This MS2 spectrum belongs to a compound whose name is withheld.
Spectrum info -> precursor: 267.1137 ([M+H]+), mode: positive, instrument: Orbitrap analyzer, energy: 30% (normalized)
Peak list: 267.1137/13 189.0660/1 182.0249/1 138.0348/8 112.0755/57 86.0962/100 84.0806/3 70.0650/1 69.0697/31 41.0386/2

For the [M+H]+ case the neutral comes to 267.1137 - 1.0073 = 266.1064 Da.
Formula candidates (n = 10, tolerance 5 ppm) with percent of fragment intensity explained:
C10H20Cl2N4 -0.3 ppm, 68%
C13H15FN2O3 -0.9 ppm, 100%
C8H16ClFN6O +2.3 ppm, 96%
C7H16FN6O2P +2.9 ppm, 96%
C16H14N2O2 +3.4 ppm, 96%
C13H15FN2O3 accounts for m/z 138.0348 as C7H5FNO+, something the runner-up C16H14N2O2 cannot do.
C13H15FN2O3 was retained as the molecular formula: -0.9 ppm, RDBE 7, best fragment agreement.
Reading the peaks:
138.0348 C7H5FNO+, loss of C6H11NO2
112.0755 C6H10NO+, loss of C7H6FNO2
86.0962 C5H12N+, loss of C8H4FNO3
69.0697 C5H9+, loss of C8H7FN2O3
Which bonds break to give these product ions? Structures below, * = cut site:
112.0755 *C(=O)N1CCCCC1
86.0962 *N1CCCCC1
69.0697 *CCCCC*
Everything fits O=C(O)c1ccc(NC(=O)N2CCCCC2)c(F)c1, a C13H15FN2O3 molecule.
